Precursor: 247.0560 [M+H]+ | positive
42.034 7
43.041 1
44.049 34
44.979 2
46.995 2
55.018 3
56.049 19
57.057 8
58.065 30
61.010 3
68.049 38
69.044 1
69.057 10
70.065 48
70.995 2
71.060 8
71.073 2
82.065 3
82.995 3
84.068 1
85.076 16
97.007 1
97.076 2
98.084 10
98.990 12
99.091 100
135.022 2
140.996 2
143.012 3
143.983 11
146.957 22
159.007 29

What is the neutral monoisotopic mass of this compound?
246.0497
Neutral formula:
C9H14N2O2S2
Rings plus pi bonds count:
4
Annotated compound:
1-(THIOPHENE-2-SULFONYL)-1,4-DIAZEPANE
Structure, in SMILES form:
O=S(=O)(c1cccs1)N1CCCNCC1
MS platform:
Orbitrap ID-X
Which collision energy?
60% (normalized)
